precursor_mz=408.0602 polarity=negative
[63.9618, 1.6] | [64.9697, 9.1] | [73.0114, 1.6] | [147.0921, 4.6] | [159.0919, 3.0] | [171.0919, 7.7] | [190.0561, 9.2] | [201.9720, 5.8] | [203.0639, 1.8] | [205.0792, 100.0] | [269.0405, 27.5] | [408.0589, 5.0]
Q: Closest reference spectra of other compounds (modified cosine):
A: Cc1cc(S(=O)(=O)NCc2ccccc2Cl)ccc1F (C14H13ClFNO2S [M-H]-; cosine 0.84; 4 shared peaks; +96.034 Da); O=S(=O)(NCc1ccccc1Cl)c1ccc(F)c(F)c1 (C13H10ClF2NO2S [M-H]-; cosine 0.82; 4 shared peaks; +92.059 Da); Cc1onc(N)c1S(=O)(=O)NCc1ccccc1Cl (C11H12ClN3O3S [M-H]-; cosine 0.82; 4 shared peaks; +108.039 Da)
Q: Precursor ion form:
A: [M-H]-
Q: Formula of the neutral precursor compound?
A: C18H20ClN3O2S2
Q: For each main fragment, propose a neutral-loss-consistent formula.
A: 201.9720 C7H5ClNO2S-, 64.9697 HO2S-
Q: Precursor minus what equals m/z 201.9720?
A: C11H14N2S
Q: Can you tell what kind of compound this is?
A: Halobenzenes
Q: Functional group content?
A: sulfonamide; benzene ring; thiophene; pyrazole; aryl chloride
Q: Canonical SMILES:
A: c1(C)[nH]nc(-c2c(C)sc(C)c2S(=O)(=O)NCc2ccc(Cl)cc2)c1C
Q: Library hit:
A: N-[(4-CHLOROPHENYL)METHYL]-4-(3,4-DIMETHYL-1H-PYRAZOL-5-YL)-2,5-DIMETHYLTHIOPHENE-3-SULFONAMIDE
Q: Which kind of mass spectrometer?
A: Orbitrap ID-X, MSn scans merged into one pseudo-MS2
Q: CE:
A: stepped or merged NCE 20/30/40/60
